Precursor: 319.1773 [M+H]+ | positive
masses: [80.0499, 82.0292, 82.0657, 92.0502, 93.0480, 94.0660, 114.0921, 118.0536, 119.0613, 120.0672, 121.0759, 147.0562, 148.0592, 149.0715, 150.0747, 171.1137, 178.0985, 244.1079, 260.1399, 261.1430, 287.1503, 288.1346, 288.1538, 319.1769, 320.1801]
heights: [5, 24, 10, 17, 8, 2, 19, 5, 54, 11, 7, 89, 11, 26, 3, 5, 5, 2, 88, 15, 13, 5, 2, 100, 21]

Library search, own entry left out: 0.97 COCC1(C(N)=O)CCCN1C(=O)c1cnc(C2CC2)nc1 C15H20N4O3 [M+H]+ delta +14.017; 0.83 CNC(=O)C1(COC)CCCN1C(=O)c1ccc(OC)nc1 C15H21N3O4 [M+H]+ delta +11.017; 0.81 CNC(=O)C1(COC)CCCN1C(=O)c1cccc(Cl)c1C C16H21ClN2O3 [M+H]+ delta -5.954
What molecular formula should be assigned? C16H22N4O3
What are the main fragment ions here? 260.1399 C14H18N3O2+; 147.0562 C8H7N2O+; 119.0613 C7H7N2+
Structure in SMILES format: CNC(=O)C1(COC)CCCN1C(=O)c1cnc(C2CC2)nc1
Which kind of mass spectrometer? Bruker timsTOF Pro 2
Energy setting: 20/40/60 eV combined
CCS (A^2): 178.9
